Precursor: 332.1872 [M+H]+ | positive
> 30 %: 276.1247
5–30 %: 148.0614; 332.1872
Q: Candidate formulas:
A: C20H21N5 (+0.7 ppm), C16H26FNO5 (+1.3 ppm), C14H28F3NO2S (+1.9 ppm), C11H27ClFN5O3 (+3.9 ppm); 14 CHNOPSFCl formulas within 5 ppm
Q: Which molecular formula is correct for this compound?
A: C20H21N5
Q: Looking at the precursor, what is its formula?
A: C20H22N5+
Q: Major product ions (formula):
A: 276.1247 C16H14N5+, 148.0614 C6H6N5+
Q: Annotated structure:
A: CC(C)(C)n1nc(Cc2cccc3ccccc23)c2c(N)ncnc21
Q: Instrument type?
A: Orbitrap ID-X
Q: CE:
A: NCE 30
